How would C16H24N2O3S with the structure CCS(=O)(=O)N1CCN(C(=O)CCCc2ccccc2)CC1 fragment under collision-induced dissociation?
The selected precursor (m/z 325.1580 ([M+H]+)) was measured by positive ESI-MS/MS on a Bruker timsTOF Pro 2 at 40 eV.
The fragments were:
mz 179.0853 intens 38
mz 147.0809 intens 44 C10H11O+
mz 129.0704 intens 51 C10H9+
mz 128.0628 intens 8 C10H8+
mz 127.0549 intens 2 C10H7+
mz 119.0860 intens 6 C9H11+
mz 117.0703 intens 8 C9H9+
mz 105.0701 intens 5 C8H9+
mz 91.0547 intens 100 C7H7+
mz 87.0924 intens 8 C4H11N2+
mz 86.0846 intens 20 C4H10N2+
mz 85.0770 intens 23 C4H9N2+
CCS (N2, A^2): 171.4
